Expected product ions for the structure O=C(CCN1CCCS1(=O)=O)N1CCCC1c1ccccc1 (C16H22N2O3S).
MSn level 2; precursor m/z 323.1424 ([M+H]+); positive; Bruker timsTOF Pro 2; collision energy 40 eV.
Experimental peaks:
134.0273(100); 131.0859(66); 91.0546(13); 148.1124(5); 129.0704(4); 116.0623(3); 70.0658(2)
CCS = 170.9
